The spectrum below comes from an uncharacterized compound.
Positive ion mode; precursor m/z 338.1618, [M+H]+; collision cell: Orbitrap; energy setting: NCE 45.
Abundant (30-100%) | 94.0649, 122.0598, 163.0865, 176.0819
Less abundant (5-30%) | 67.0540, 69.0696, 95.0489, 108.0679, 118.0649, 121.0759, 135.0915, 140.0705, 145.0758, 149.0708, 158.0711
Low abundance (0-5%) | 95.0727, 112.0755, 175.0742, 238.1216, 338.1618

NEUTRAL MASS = 337.1539
PRECURSOR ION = C18H20N5O2+
FRAGMENTS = 176.0819 C9H10N3O+, 163.0865 C9H11N2O+, 158.0711 C9H8N3+, 145.0758 C9H9N2+, 135.0915 C8H11N2+, 121.0759 C7H9N2+, 95.0489 C6H7O+, 67.0540 C5H7+
FORMULA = C18H19N5O2
RDBE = 12
GROUPS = ester; benzene ring; pyrimidine
SMILES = Cc1ncc(C(=O)Oc2ccc(-c3ncn(C)n3)cc2)c(C(C)C)n1
